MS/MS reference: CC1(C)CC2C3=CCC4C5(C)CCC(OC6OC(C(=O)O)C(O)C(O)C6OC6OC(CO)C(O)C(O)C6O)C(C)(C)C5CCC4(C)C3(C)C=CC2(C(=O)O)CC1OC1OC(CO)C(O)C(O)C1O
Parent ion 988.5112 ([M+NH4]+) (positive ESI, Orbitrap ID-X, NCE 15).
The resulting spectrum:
major (above 30% of base peak): 453.3367
moderate (5-30%): 145.0493 [C6H9O4+] 163.0601 [C6H11O5+] 191.1794 321.0819 [C12H17O10+] 391.3374 435.3284 437.3421
